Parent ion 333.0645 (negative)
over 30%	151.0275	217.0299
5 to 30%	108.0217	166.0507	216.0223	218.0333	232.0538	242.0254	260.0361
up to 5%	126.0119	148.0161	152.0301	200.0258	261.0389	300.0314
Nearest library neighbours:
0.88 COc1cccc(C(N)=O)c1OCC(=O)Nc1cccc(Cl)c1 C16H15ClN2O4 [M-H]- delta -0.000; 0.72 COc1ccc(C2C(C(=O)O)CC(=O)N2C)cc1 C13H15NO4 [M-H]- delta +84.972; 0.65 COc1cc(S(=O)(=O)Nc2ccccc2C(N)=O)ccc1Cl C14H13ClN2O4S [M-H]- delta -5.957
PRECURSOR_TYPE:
[M-H]-
Candidate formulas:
C16H15ClN2O4 (-0.8 ppm), C17H16ClFN2S (+3.3 ppm), C12H25Cl2O2PS (+8.3 ppm); 100 CHNOPSFCl formulas within 10 ppm
Formula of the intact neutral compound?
C16H15ClN2O4
Rings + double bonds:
10
Which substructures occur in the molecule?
amide, methoxy, benzene ring, aryl chloride
Structure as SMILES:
COc1cccc(C(N)=O)c1OCC(=O)Nc1ccc(Cl)cc1
Instrument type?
Bruker timsTOF Pro 2
Energy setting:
40 eV
CCS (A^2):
177.1
